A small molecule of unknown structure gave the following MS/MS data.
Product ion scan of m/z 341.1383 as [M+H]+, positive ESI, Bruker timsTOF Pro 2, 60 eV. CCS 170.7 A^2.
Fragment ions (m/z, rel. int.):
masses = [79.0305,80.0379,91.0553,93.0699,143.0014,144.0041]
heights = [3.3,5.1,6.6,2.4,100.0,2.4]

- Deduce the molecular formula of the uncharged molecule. C15H21ClN4O3
- Groups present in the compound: amide; piperidine; pyrazole; aryl chloride
- Any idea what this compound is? (2R,5S)-5-[1-(4-chloro-1-methyl-1H-pyrazole-5-carbonyl)piperidin-4-yl]oxolane-2-carboxamide
- Top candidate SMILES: Cn1ncc(Cl)c1C(=O)N1CCC(C2CCC(C(N)=O)O2)CC1
